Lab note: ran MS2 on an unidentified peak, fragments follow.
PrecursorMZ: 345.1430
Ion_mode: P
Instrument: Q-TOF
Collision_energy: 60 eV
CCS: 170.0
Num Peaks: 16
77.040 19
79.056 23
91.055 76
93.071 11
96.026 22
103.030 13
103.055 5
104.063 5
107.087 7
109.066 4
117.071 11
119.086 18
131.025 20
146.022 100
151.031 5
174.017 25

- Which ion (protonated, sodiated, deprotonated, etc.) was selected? [M+H]+
- Empirical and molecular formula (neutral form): C16H19F3N2O3
- Which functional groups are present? amide; alcohol; pyridine; trifluoromethyl
- Report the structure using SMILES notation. O=C(NCC12CCCC(CO)(CO1)C2)c1cccnc1C(F)(F)F
